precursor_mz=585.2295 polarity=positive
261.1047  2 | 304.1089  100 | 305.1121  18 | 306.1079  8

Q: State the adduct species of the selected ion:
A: [2M+Na]+
Q: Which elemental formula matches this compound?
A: C13H19N3O2S
Q: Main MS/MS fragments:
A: 304.1089 C13H19N3NaO2S+
Q: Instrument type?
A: Bruker timsTOF Pro 2
Q: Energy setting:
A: 40 eV
Q: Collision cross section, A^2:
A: 233.9
